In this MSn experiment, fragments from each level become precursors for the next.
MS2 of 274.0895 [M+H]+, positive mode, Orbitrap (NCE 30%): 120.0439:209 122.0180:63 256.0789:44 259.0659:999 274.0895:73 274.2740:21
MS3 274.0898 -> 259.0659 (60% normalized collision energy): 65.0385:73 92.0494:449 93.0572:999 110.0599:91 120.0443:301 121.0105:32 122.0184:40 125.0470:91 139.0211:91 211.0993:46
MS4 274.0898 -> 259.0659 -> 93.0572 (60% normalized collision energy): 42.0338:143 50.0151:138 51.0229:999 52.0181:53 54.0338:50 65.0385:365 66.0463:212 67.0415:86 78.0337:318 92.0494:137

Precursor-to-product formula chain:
C15H16NO2S+ -(CH3)-> C14H13NO2S+ -(C8H6O2S)-> C6H7N+
Question: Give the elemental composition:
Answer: C15H15NO2S
Question: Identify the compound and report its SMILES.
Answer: Cc1ccc(C(=O)Cc2ccc([S+](C)[O-])cc2)cn1
